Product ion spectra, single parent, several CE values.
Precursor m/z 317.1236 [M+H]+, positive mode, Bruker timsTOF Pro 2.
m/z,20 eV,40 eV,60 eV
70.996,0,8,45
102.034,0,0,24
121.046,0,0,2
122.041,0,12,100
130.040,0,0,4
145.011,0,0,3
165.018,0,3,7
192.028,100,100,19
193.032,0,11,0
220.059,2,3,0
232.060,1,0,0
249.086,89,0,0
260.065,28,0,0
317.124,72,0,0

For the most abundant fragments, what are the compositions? 249.086 C13H14FN2S+, 192.028 C10H7FNS+
What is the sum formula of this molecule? C16H17FN4S
Deduced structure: CC(Cn1cccn1)NCc1csc(-c2ccccc2F)n1
Name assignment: {[2-(2-fluorophenyl)-1,3-thiazol-4-yl]methyl}[1-(1H-pyrazol-1-yl)propan-2-yl]amine
